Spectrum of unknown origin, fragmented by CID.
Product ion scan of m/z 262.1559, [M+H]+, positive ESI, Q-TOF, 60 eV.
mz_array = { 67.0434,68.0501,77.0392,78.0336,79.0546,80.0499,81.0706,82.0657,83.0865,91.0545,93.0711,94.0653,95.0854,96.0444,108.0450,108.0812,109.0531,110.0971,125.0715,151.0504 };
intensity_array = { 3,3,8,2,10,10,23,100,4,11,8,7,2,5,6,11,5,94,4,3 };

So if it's [M+H]+, the molecule itself is 262.1559 - 1.0073 = 261.1486 Da.
9 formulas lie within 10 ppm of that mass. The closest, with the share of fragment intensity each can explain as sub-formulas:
C7H19N9S +0.8 ppm, 94%
C11H20FN3O3 -0.9 ppm, 90%
C14H19N3O2 +3.4 ppm, 99%
C9H20ClN7 +6.7 ppm, 91%
C7H16FN9O +9.3 ppm, 99%
Tied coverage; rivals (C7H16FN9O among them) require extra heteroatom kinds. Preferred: C14H19N3O2, +3.4 ppm, RDBE 7.
Breaking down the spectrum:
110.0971 C7H12N+, loss of C7H8N2O2
108.0812 C7H10N+, loss of C7H10N2O2
91.0545 C7H7+, loss of C7H13N3O2
82.0657 C5H8N+, loss of C9H12N2O2
81.0706 C6H9+, loss of C8H11N3O2
80.0499 C5H6N+, loss of C9H14N2O2
79.0546 C6H7+, loss of C8H13N3O2
Proposed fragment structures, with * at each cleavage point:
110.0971 *C12CCCC1NCC2
108.0812 *C12CCCC1NCC2
80.0499 *c1cncc(*)c1
Assigned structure O=C(NCc1cncc(O)c1)C12CCCC1NCC2; molecular formula C14H19N3O2.
Chiral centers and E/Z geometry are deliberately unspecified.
